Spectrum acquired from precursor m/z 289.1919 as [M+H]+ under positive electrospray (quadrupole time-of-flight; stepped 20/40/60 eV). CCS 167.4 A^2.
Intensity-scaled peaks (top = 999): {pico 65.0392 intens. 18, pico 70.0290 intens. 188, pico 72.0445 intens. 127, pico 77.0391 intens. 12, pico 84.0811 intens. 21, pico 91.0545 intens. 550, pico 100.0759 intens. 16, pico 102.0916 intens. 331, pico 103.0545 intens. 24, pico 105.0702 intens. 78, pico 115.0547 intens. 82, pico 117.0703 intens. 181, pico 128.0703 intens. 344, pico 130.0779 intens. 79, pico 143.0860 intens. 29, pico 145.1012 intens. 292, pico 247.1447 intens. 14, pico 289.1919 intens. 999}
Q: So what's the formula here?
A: C17H24N2O2
Q: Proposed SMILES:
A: CC1COCCN1C(=O)NC(Cc1ccccc1)C1CC1
